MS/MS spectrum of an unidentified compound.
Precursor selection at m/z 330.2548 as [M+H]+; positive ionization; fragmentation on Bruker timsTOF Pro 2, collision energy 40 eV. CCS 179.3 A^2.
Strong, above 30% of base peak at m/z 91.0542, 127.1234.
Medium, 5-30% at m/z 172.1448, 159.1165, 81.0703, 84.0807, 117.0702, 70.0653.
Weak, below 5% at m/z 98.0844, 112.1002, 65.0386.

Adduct [M+H]+ -> M = 330.2548 - 1.0073 = 329.2475 Da
Mass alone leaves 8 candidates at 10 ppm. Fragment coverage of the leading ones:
C17H32FN3O2 -1.0 ppm, 57%
C20H31N3O +2.5 ppm, 95%
C13H28FN9 +7.1 ppm, 92%
C17H35N3OS -7.8 ppm, 52%
The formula C20H31N3O best accounts for the observed fragments, at +2.5 ppm and RDBE 7.
MS2 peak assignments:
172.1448 C8H18N3O+, loss of C12H14
159.1165 C12H15+, loss of C8H17N3O
127.1234 C7H15N2+, loss of C13H17NO
117.0702 C9H9+, loss of C11H23N3O
91.0542 C7H7+, loss of C13H25N3O
84.0807 C5H10N+, loss of C15H22N2O
81.0703 C6H9+, loss of C14H23N3O
70.0653 C4H8N+, loss of C16H24N2O
Assign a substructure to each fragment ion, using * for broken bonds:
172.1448 *NC(=O)C(C)N1CCN(C)CC1
159.1165 *C1(c2ccccc2)CCCCC1
127.1234 *C(C)N1CCN(C)CC1
84.0807 *CCN(C)CC*
Taken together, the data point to 2-(4-methylpiperazin-1-yl)-N-(1-phenylcyclohexyl)propanamide (C20H31N3O; O=C(NC1(c2ccccc2)CCCCC1)C(C)N1CCN(C)CC1).
